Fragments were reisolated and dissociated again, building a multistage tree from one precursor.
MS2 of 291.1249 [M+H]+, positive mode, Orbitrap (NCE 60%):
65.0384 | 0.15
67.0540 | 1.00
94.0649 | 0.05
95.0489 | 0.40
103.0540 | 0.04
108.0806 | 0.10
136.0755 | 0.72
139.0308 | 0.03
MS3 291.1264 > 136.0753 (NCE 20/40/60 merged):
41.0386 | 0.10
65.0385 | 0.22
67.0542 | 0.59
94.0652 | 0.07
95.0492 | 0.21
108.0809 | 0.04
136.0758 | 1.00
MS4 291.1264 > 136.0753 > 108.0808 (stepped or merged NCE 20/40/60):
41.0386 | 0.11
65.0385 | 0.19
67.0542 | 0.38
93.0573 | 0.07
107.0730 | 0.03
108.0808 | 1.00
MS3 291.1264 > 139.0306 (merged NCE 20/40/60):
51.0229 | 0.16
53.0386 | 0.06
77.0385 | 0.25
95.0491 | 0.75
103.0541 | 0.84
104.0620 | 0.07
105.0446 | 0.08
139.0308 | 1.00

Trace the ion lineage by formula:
C16H20ClN2O+ -(C8H10ClN)-> C8H10NO+ -(CO)-> C7H10N+
C16H20ClN2O+ -(C8H12N2O)-> C8H8Cl+
1. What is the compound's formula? C16H19ClN2O
2. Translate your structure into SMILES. Cc1nc2c(o1)CCCC2NC(C)c1ccccc1Cl
